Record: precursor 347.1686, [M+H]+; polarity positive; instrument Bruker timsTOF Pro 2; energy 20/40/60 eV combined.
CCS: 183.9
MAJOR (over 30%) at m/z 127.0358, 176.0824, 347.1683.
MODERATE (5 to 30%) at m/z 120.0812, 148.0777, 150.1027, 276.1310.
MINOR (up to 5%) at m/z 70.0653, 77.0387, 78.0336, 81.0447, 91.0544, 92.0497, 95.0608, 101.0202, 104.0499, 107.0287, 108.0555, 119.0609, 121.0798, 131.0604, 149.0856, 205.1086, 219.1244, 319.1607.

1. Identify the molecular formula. C18H20F2N4O
2. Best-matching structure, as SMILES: CCN(Cc1ccc(F)c(F)c1)C(=O)c1ccc(N2CCCC2)nn1
